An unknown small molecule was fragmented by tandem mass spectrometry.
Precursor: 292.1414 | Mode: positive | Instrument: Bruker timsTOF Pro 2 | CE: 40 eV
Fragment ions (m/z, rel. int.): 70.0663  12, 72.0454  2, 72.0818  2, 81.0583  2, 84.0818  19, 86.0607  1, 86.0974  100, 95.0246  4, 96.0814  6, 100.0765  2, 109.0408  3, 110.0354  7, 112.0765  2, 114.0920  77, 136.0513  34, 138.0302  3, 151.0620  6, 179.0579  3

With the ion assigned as [M+H]+, the free molecule has mass 292.1414 - 1.0073 = 291.1341.
10 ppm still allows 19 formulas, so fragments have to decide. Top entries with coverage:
C10H18FN5O4 -0.5 ppm, 99%
C13H17N5O3 +3.4 ppm, 100%
C8H15F2N9O -9.1 ppm, 100%
Result: C13H17N5O3 (+3.4 ppm, RDBE 8). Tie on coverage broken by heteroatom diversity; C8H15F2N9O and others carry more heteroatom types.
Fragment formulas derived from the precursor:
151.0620 C6H7N4O+, loss of C7H11NO2
136.0513 C6H6N3O+, loss of C7H12N2O2
114.0920 C6H12NO+, loss of C7H6N4O2
110.0354 C4H4N3O+, loss of C9H14N2O2
86.0974 C5H12N+, loss of C8H6N4O3
84.0818 C5H10N+, loss of C8H8N4O3
70.0663 C4H8N+, loss of C9H10N4O3
Final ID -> C1C(C)OC(c2nc(-c3cc(OC)ncn3)no2)CN1C | C13H17N5O3
